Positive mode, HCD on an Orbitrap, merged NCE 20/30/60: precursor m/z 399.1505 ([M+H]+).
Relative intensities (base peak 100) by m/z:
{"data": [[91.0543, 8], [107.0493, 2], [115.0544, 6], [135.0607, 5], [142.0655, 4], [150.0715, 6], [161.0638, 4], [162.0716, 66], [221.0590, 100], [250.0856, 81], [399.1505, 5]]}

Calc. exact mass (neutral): 398.1418
State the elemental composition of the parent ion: C20H20F5N2O+
Fragment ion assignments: 250.0856 C11H12F4NO+, 221.0590 C10H9F4O+, 162.0716 C10H9FN+
Fragment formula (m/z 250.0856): C11H12F4NO+
Which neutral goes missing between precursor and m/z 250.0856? C9H8FN
Diagnostic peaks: 91.0543 = benzyl/tropylium
Which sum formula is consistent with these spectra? C20H19F5N2O
RDB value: 10
Ontology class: Tryptamines and derivatives
What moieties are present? secondary amine; benzene ring; indole; aryl fluoride
SMILES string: Fc1ccc2c(CCNCc3cccc(OCC(F)(F)C(F)F)c3)c[nH]c2c1
Molecule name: Idalopirdine
